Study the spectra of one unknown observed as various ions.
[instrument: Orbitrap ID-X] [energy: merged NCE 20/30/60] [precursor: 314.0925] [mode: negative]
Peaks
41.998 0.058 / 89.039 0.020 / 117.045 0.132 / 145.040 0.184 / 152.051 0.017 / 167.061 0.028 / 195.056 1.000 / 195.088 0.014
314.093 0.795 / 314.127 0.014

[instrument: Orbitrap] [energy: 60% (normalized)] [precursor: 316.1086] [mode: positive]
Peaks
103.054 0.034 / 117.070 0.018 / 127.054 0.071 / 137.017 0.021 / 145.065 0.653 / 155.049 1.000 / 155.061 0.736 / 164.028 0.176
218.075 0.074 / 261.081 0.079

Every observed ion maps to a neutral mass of 315.0998 from 314.0925 as [M-H]-; 315.1013 from 316.1086 as [M+H]+.
1. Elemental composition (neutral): C19H13N3O2
2. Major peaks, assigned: from the [M-H]- precursor, 145.040 C8H5N2O-; 117.045 C7H5N2-; 41.998 CNO-
3. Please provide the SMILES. c1cccc(-c2nnc(NC(=O)c3ccc4ccccc4c3)o2)c1
